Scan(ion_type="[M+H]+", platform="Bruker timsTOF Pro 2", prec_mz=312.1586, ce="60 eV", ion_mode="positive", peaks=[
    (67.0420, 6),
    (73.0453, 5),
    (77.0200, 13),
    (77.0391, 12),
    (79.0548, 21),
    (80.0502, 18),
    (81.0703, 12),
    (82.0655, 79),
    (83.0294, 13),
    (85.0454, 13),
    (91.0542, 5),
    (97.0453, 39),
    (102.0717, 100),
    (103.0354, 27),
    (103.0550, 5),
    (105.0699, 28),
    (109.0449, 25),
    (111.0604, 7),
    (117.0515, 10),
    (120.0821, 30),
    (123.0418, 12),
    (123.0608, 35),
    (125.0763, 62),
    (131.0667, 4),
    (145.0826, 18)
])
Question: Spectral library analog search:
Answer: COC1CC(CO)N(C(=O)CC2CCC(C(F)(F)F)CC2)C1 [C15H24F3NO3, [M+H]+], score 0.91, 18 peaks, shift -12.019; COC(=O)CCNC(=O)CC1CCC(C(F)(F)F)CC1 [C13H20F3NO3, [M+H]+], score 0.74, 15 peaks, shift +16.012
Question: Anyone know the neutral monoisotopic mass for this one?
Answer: 311.1508
Question: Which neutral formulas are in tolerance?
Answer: C14H21F4NO2 (+1.5 ppm), C12H18FN7O2 (+2.3 ppm), C13H27Cl2N3O (-5.8 ppm), C20H19F2N (+8.9 ppm); 29 CHNOPSFCl formulas within 10 ppm
Question: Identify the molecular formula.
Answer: C14H21F4NO2
Question: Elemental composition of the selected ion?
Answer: C14H22F4NO2+
Question: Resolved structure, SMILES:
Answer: O=C(CC1CCC(C(F)(F)F)CC1)N1CC(F)CC1CO
Question: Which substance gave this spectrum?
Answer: 1-[(2S,4S)-4-fluoro-2-(hydroxymethyl)pyrrolidin-1-yl]-2-[4-(trifluoromethyl)cyclohexyl]ethan-1-one
